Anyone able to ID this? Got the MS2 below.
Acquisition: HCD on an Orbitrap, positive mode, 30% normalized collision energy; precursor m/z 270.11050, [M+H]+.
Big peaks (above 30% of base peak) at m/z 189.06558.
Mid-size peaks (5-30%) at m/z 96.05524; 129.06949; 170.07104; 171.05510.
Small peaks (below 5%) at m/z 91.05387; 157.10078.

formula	C12H11N7O
smiles	O=C(NCc1nn[nH]n1)c1ccn(-c2ccccc2)n1
